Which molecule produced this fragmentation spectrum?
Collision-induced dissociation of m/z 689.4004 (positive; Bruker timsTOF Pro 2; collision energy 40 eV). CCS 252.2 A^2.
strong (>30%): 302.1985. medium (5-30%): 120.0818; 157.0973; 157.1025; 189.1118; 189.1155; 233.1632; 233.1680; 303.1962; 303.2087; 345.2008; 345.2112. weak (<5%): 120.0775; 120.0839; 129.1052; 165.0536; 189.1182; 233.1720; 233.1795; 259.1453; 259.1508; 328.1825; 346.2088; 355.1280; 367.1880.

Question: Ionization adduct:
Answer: [2M+H]+
Question: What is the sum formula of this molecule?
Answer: C17H24N6O2
Question: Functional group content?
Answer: amide, urea, benzene ring
Question: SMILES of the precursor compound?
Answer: CC(C)CC(NC(N)=O)C(=O)NCc1ccc(Cn2cncn2)cc1
